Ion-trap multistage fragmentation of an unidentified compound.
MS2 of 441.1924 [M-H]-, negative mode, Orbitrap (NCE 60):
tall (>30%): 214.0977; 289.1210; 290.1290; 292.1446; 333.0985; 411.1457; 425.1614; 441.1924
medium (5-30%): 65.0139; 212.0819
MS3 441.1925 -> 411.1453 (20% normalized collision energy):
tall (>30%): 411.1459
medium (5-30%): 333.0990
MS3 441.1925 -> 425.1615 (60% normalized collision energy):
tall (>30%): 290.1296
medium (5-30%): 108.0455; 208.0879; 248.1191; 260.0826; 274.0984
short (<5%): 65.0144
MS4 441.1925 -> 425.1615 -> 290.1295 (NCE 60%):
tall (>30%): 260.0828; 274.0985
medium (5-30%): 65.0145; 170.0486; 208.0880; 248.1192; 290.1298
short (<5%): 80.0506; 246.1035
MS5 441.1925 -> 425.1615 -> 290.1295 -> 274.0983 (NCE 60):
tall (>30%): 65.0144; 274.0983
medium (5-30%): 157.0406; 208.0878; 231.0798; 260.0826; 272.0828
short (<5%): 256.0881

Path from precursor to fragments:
C26H25N4O3- -(C2H6)-> C24H19N4O3-
C26H25N4O3- -(CH4)-> C25H21N4O3- -(C7H5NO2)-> C18H16N3O- -(CH4)-> C17H12N3O-
Question: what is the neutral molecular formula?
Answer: C26H26N4O3
Question: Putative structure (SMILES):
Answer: COc1cccc(NC(=O)c2cnn3c2NC2=C(C(=O)CC(C)(C)C2)C3c2ccccc2)c1
